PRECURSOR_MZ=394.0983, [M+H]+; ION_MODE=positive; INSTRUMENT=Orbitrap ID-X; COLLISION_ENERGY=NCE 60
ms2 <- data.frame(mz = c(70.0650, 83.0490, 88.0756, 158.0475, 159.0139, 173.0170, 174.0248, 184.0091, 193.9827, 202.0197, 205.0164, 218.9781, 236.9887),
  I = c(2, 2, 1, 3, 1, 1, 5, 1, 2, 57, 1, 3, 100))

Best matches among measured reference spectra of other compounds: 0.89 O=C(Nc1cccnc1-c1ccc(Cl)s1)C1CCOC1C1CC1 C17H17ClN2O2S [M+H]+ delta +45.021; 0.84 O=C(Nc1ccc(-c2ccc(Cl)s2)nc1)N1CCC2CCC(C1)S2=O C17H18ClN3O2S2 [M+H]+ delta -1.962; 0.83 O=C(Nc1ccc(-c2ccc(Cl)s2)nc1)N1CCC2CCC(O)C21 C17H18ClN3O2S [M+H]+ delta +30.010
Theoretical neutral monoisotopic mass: 393.0914
Best-fit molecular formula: C18H20ClN3O3S
RDB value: 10
Can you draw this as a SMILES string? CC1CN(C(=O)Nc2cccnc2-c2ccc(Cl)s2)CC2(CCOC2)O1
